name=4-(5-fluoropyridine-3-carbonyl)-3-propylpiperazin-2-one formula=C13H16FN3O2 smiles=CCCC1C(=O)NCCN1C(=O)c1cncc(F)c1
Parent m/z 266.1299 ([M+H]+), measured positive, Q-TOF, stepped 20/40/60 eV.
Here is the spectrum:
MAJOR [>30%]: 238.135 167.062 124.020 96.026 | MODERATE [5-30%]: 266.131 126.036 76.019 | MINOR [<5%]: 221.109 98.041
